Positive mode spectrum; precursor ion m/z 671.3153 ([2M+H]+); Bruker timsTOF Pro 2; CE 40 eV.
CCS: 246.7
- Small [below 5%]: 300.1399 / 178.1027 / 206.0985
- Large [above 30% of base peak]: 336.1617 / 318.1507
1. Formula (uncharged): C18H22FNO4
2. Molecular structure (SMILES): CC1CCN(C(=O)C2=CC(O)C(O)C(O)C2)C1c1cccc(F)c1
